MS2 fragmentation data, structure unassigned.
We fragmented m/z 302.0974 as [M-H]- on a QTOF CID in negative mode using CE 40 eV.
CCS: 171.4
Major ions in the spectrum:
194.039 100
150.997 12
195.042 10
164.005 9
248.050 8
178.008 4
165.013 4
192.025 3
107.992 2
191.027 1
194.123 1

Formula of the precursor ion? C15H16N3O2S-. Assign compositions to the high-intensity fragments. 248.050 C11H10N3O2S-, 194.039 C8H8N3OS-, 178.008 C7H4N3OS-, 164.005 C7H4N2OS-, 150.997 C6H3N2OS-. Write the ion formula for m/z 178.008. C7H4N3OS-. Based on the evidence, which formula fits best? C15H17N3O2S. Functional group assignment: amide, thiophene, pyrimidine. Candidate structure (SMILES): CN(Cc1nc2ccsc2c(=O)[nH]1)C(=O)C1CC=CCC1.
